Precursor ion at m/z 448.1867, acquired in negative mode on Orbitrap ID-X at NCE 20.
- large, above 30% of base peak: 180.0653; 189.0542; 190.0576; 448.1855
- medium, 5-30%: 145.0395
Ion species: [M-H]-. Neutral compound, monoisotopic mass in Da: 449.1951. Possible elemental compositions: C25H27N3O5 (-2.4 ppm), C26H31N3S2 (-4.4 ppm), C18H27ClF3N7O (+4.9 ppm); 89 CHNOPSFCl formulas within 5 ppm. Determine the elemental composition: C25H27N3O5. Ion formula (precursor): C25H26N3O5-. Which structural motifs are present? carboxylic acid, amide, phenol, benzene ring, pyrimidine. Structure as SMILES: O=C(NC(Cc1ccc(O)cc1)C(=O)O)C1CCC(Cn2cnc3ccccc3c2=O)CC1.
